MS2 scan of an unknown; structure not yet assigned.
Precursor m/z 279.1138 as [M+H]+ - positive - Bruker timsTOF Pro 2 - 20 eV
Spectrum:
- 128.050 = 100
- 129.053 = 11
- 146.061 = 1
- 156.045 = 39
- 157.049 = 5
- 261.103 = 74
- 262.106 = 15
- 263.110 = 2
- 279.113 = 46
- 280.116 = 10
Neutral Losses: H2O (water) to 261.103
Formula: C17H14N2O2
Smiles: COc1ccccc1NC(=O)c1nccc2ccccc12
Name: N-(2-methoxyphenyl)isoquinoline-1-carboxamide
